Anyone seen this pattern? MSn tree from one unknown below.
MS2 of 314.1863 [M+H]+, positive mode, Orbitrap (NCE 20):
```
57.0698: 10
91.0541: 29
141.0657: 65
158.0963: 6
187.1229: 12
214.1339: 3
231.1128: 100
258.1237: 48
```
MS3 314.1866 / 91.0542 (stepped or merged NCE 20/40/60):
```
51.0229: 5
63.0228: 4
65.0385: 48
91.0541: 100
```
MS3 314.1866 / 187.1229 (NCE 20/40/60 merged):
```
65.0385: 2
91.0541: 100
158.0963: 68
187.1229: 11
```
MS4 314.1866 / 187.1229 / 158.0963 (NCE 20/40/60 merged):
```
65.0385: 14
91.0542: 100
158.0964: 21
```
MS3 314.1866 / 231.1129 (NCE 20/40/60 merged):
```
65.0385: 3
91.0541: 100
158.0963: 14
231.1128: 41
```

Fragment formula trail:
C18H24N3O2+, minus C11H17N3O2 gives C7H7+
C18H24N3O2+, minus C6H9NO2 gives C12H15N2+, minus CH3N gives C11H12N+
C18H24N3O2+, minus C5H9N gives C13H15N2O2+
FORMULA: C18H23N3O2
SMILES: CC(C)(C)OC(=O)N1CC2CC1C(C#N)N2Cc1ccccc1
